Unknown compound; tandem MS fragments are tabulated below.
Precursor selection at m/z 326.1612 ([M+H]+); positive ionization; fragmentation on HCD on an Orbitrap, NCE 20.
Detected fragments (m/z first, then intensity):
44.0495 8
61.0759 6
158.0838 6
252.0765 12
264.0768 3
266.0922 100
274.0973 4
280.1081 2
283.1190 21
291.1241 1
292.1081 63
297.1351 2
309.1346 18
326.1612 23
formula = C17H19N5O2
smiles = NCCNc1ccc(NCCN)c2c1C(=O)c1ccncc1C2=O
name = Pixantrone
